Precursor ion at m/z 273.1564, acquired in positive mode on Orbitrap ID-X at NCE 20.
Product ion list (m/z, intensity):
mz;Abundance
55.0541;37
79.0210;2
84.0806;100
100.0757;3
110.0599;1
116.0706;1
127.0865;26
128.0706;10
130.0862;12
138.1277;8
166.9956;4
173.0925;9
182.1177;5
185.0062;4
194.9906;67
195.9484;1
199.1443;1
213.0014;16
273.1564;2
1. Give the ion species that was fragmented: [M+H]+
2. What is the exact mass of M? 272.1485
3. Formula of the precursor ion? C11H21N4O4+
4. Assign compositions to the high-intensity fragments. 127.0865 C6H11N2O+; 84.0806 C5H10N+; 55.0541 C4H7+
5. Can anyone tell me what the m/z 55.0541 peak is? C4H7+
6. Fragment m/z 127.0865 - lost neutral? C5H10N2O3
7. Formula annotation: C11H20N4O4
8. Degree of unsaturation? 4
9. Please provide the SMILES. CC1(CCOC(=O)NCCCCC(N)C(=O)O)N=N1
